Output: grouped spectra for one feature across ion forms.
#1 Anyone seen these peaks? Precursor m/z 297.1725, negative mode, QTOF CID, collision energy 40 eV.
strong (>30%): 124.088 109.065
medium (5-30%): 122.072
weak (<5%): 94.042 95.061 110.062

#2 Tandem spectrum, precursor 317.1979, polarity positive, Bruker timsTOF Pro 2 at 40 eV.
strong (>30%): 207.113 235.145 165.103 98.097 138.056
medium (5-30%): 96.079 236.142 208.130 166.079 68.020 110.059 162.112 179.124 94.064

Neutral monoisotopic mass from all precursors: 316.1903 from 297.1725 as [M-H-H2O]-, 316.1906 from 317.1979 as [M+H]+.
formula: C17H24N4O2
fragments: from the [M-H-H2O]- precursor, 124.088 C6H10N3-, 122.072 C6H8N3-, 109.065 C7H9O-
smiles: CCc1noc(C)c1C(=O)N1CCCCC1Cn1cc(C)cn1
